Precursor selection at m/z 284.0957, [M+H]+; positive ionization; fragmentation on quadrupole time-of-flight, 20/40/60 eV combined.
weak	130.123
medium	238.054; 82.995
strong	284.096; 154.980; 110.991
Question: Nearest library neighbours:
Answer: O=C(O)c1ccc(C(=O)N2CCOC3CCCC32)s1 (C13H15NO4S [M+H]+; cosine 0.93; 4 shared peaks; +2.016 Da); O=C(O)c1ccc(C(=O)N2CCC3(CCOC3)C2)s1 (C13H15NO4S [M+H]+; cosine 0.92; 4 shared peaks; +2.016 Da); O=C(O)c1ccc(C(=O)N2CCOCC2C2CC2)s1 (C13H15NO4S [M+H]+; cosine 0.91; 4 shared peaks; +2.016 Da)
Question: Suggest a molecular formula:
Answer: C13H17NO4S
Question: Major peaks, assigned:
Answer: 238.054 C11H12NO3S+; 154.980 C6H3O3S+; 110.991 C5H3OS+
Question: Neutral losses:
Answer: C2H6O (ethanol) to 238.054
Question: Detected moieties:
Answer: carboxylic acid, amide, pyrrolidine, thiophene
Question: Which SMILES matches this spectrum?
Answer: CCOCC1CCN(C(=O)c2ccc(C(=O)O)s2)C1
